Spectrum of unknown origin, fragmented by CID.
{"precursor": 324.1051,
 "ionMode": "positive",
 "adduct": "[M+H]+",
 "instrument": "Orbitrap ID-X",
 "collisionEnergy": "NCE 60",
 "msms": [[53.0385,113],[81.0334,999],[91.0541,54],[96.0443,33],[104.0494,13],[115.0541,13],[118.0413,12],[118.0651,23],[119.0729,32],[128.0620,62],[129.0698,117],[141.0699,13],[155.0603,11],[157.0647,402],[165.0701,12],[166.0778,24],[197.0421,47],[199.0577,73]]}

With [M+H]+ as the ion type, we get M = 324.1051 - 1.0073 = 323.0978.
Of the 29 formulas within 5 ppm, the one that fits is C19H17NO2S (-0.5 ppm, RDBE 12).
Top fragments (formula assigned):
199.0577 C13H11S+, loss of C6H7NO2
197.0421 C13H9S+, loss of C6H9NO2
91.0541 C7H7+, loss of C12H11NO2S; benzyl/tropylium
81.0334 C5H5O+, loss of C14H13NOS
53.0385 C4H5+, loss of C15H13NO2S
Proposed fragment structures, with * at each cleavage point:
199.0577 *C(Sc1ccccc1)c1ccccc1
197.0421 *C(Sc1ccccc1)c1ccccc1
91.0541 *C(*)c1ccccc1
81.0334 *Cc1ccco1
What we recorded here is N-(2-furylmethyl)-2-phenyl-2-(phenylsulfanyl)acetamide, with formula C19H17NO2S and SMILES O=C(NCc1ccco1)C(Sc1ccccc1)c1ccccc1.
